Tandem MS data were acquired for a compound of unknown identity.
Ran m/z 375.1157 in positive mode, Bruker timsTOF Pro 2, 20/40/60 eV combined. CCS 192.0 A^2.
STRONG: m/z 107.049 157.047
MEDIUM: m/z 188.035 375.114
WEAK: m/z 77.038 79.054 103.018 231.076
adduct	[M+H]+
formula	C19H16F2N2O4
smiles	CN(Cc1ccc(OC(F)F)cc1)C(=O)c1ccc2c(c1)C(=O)N(C)C2=O
